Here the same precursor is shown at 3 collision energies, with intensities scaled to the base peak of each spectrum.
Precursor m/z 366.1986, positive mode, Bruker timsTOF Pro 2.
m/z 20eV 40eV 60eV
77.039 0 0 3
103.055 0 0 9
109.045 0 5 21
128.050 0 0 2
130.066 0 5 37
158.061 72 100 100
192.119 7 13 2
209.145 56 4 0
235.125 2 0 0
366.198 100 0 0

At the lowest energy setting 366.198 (C22H25FN3O+) is the base peak; at the highest, 158.061 (C10H8NO+) is.
ADDUCT	[M+H]+
FRAGMENTS	209.145 C12H18FN2+, 192.119 C12H15FN+, 158.061 C10H8NO+, 109.045 C7H6F+
FORMULA	C22H24FN3O
SMILES	Cc1[nH]c2ccccc2c1C(=O)NC1CCN(Cc2ccccc2F)CC1
